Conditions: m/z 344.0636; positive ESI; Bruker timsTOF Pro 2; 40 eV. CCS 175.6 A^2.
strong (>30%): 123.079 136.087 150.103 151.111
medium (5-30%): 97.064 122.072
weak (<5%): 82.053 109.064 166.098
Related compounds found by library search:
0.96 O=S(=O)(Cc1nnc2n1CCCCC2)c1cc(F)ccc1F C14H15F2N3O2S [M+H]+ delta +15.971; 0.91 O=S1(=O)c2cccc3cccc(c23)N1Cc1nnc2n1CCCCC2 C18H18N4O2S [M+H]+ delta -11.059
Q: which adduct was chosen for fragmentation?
[M+H]+
Top-ranked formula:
C14H15ClFN3O2S
What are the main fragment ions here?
150.103 C8H12N3+, 136.087 C7H10N3+, 122.072 C6H8N3+
Which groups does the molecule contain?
sulfone, benzene ring, aryl fluoride, aryl chloride
Annotated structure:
O=S(=O)(Cc1nnc2n1CCCCC2)c1ccc(F)c(Cl)c1
